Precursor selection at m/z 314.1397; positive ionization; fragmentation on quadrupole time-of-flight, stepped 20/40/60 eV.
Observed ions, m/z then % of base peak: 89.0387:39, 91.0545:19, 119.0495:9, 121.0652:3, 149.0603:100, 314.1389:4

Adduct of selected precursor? [M+H]+
Best-fit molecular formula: C18H19NO4
Structure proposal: COCc1ccc(C(=O)NCCc2ccc3c(c2)OCO3)cc1
